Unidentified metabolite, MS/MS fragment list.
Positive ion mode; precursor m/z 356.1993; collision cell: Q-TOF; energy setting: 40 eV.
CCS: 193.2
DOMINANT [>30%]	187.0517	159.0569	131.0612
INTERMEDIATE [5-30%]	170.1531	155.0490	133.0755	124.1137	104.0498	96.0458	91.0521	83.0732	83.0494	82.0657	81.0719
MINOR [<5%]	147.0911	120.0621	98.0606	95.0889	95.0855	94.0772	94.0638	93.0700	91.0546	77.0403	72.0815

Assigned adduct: [M+H]+. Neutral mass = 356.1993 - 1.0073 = 355.1920 Da.
Considering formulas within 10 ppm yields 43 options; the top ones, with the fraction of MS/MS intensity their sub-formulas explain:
C15H23F2N7O -3.4 ppm, 76%
C13H25N9OS +4.9 ppm, 92%
C20H25N3O3 +6.8 ppm, 95%
C15H26ClN7O +9.3 ppm, 78%
Scoring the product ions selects C20H25N3O3 (mass error +6.8 ppm, RDBE 10).
Peak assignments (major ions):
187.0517 C10H7N2O2+, loss of C10H19NO
159.0569 C9H7N2O+, loss of C11H19NO2
131.0612 C8H7N2+, loss of C12H19NO3
104.0498 C7H6N+, loss of C13H20N2O3
96.0458 C5H6NO+, loss of C15H20N2O2
Structural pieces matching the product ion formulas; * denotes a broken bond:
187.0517 *C(=O)Cn1c(=O)cnc2ccccc21
159.0569 *Cn1c(=O)cnc2ccccc21
Final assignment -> N-{3-ethoxyspiro[3.3]heptan-1-yl}-N-methyl-2-(2-oxo-1,2-dihydroquinoxalin-1-yl)acetamide, C20H25N3O3, CCOC1CC(N(C)C(=O)Cn2c(=O)cnc3ccccc32)C12CCC2
